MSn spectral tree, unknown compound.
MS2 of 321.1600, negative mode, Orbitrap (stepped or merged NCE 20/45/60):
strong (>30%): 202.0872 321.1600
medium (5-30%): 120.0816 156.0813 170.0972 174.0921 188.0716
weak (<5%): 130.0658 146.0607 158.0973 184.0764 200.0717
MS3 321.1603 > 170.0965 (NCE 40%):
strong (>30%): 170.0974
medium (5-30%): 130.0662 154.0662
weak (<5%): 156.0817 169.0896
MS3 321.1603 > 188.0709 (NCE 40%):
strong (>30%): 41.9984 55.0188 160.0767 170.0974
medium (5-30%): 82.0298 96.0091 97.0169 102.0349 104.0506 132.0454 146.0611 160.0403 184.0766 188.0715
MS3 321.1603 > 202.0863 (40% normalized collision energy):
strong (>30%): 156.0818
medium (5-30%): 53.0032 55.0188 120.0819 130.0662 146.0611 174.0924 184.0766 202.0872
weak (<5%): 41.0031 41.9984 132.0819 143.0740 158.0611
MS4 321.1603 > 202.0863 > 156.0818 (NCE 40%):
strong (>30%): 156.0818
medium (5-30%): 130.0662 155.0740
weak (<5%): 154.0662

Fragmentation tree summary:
C20H21N2O2- -(C8H9NO2)-> C12H12N-
C20H21N2O2- -(C9H11N)-> C11H10NO2-
C20H21N2O2- -(C8H9N)-> C12H12NO2- -(CH2O2)-> C11H10N-
Q: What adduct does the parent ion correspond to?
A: [M-H]-
Q: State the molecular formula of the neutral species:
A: C20H22N2O2
Q: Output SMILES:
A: Cc1cccc(C)c1NC(=O)C1CC(=O)N(Cc2ccccc2)C1
